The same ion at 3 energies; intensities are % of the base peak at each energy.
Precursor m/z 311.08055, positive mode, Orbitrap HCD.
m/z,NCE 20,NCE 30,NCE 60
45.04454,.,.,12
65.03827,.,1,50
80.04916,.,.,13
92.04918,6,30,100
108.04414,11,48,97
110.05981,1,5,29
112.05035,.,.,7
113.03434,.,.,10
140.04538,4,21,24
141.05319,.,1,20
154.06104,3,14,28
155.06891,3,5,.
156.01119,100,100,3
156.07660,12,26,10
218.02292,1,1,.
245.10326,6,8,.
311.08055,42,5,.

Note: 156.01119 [C6H6NO2S+] is the top peak at low CE, replaced by 92.04918 [C6H6N+] once the energy is high.
Question: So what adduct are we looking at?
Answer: [M+H]+
Question: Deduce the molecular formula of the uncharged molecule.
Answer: C12H14N4O4S
Question: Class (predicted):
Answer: Benzene and substituted derivatives / Benzenesulfonamides
Question: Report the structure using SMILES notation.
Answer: COc1ncnc(NS(=O)(=O)c2ccc(N)cc2)c1OC
Question: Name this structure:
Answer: Sulfadoxine
